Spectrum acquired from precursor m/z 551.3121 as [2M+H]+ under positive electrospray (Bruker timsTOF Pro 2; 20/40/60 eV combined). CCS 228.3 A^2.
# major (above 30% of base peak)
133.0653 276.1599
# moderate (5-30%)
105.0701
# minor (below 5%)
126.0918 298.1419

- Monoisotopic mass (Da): 275.1521
- So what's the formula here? C16H21NO3
- formula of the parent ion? C32H43N2O6+
- What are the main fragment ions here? 276.1599 C16H22NO3+, 133.0653 C9H9O+, 105.0701 C8H9+
- Compute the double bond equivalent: 7
- Structure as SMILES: C1(COC(=O)c2cccc(C)c2C)CC(=O)N(CC)C1
